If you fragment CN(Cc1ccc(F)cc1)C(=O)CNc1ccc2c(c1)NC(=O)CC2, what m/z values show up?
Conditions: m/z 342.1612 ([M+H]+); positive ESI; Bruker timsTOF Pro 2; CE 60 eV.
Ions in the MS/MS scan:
mz 109.045 abund 1.00 C7H6F+; mz 175.087 abund 0.60; mz 119.073 abund 0.24 C8H9N+; mz 118.066 abund 0.22 C8H8N+; mz 147.068 abund 0.16 C9H9NO+; mz 83.029 abund 0.15; mz 133.076 abund 0.09 C8H9N2+; mz 121.077 abund 0.09 C7H9N2+; mz 91.054 abund 0.08 C7H7+; mz 104.050 abund 0.08 C7H6N+; mz 146.060 abund 0.08 C9H8NO+; mz 117.058 abund 0.07; mz 106.065 abund 0.06 C7H8N+; mz 132.068 abund 0.05 C8H8N2+; mz 92.062 abund 0.03; mz 147.092 abund 0.03 C9H11N2+; mz 89.038 abund 0.03 C7H5+; mz 130.066 abund 0.02 C9H8N+
